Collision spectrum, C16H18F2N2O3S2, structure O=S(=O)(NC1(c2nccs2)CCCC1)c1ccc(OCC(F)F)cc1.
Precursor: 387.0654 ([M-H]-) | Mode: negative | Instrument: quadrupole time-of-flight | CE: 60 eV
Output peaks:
abundant, above 30% of base peak: 83.992 [C3H2NS-]; 119.050 [C8H7O-]
less abundant, 5-30%: 92.027 [C6H4O-]; 157.047 [C8H7F2O-]
low abundance, below 5%: 108.020; 108.024
CCS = 188.2
